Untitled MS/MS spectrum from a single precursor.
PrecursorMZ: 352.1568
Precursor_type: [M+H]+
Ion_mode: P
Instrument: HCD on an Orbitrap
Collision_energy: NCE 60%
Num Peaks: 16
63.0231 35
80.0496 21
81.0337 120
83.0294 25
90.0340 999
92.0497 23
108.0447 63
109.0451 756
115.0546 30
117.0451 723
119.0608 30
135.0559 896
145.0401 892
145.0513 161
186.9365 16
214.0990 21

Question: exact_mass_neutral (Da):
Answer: 351.1495
Question: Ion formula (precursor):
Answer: C19H19FN5O+
Question: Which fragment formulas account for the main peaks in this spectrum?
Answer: 145.0513 C7H5N4+; 109.0451 C7H6F+; 108.0447 C6H6NO+; 90.0340 C6H4N+; 81.0337 C5H5O+
Question: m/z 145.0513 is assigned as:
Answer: C7H5N4+
Question: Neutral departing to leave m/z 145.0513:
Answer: C12H14FNO
Question: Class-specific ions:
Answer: 109.0451 = fluorobenzyl
Question: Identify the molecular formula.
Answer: C19H18FN5O
Question: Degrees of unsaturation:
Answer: 13
Question: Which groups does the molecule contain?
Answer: amide; benzene ring; pyrrolidine; aryl fluoride
Question: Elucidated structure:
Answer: O=C(c1cccc(-n2cnnn2)c1)N1CCCC1Cc1ccc(F)cc1
